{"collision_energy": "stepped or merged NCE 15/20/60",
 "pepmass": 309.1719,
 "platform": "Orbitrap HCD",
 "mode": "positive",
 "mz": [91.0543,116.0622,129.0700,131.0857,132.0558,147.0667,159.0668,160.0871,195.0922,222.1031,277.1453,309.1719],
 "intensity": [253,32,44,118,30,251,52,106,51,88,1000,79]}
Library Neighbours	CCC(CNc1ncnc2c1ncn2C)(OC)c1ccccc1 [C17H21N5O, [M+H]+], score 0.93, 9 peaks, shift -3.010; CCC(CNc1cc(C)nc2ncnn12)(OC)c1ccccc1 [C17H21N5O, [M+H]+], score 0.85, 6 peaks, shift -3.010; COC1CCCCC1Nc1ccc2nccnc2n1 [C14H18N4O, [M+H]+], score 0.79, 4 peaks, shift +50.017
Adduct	[M+H]+
Formula	C18H20N4O
Fragments	277.1453 C17H17N4+; 147.0667 C7H7N4+; 91.0543 C7H7+
Smiles	c1cc2c(NCC(CC)(OC)c3ccccc3)ncnc2cn1
Name	N-(2-Methoxy-2-phenylbutyl)pyrido[3,4-d]pyrimidin-4-amine
